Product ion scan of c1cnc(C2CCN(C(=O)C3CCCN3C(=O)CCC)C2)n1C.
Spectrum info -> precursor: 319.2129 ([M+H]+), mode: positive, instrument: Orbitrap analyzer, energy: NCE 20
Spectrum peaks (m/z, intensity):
70.065 35 C4H8N+
127.050 19
140.107 57 C8H14NO+
152.118 53 C8H14N3+
168.102 51 C9H14NO2+
319.213 100 C17H27N4O2+
